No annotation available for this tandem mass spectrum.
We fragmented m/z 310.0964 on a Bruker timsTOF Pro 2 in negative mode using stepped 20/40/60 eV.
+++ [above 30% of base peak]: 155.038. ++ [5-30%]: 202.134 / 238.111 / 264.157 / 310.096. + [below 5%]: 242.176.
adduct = [M-H]-
formula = C14H18ClN3O3
groups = carboxylic acid, amide, piperidine, pyrimidine, aryl chloride
smiles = CC(C)c1ncc(Cl)c(C(=O)N2CCCCC2C(=O)O)n1
